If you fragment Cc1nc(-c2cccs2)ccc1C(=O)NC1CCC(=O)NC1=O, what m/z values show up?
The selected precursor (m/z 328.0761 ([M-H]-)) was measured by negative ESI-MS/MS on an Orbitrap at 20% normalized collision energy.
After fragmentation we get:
#mass;norm. int.;label
82.0298;4;C4H4NO-
110.0249;2;C5H4NO2-
128.0355;3;
217.0443;3;C11H9N2OS-
257.0757;7;C14H13N2OS-
310.0659;12;C16H12N3O2S-
328.0764;100;C16H14N3O3S-
